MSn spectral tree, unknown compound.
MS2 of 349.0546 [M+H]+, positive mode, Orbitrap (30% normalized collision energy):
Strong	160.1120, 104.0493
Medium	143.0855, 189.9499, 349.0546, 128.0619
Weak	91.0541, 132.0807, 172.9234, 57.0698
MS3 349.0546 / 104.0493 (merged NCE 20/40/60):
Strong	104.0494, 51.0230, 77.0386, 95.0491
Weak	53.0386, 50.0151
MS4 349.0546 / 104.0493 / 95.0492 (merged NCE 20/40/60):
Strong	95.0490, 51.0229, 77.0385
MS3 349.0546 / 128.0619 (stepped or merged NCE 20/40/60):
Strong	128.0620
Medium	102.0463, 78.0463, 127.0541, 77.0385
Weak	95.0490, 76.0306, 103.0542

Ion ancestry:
C16H18BrN2O2+, minus C9H12BrNO2 gives C7H6N+
C16H18BrN2O2+, minus C6H10BrN2O2 gives C10H8+
1. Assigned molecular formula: C16H17BrN2O2
2. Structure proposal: CCCCC(=NNC(=O)c1ccc(Br)o1)c1ccccc1
